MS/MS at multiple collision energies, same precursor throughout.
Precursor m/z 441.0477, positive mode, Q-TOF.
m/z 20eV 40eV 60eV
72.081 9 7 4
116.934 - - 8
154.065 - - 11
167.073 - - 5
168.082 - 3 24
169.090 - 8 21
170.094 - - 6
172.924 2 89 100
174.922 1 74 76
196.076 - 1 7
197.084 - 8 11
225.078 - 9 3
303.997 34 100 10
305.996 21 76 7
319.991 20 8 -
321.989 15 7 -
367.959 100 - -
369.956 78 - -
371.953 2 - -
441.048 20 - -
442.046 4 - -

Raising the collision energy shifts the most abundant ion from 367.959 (C14H11BrNO4S+) to 172.924 (C5H2BrO2+).
Ion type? [M+H]+
Suggest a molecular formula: C18H21BrN2O4S
Assigned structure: CCN(CC)S(=O)(=O)c1ccc2c(c1)CCCN2C(=O)c1ccc(Br)o1
